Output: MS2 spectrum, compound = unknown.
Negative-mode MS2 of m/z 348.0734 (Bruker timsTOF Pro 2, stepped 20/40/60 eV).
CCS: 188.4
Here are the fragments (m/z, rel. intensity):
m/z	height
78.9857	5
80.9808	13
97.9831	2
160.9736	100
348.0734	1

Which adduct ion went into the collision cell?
[M-H]-
Anyone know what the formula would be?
C17H19NO3S2
Connectivity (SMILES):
CS(=O)(=O)c1ccc(C(=O)NCCC2CCc3ccccc32)s1
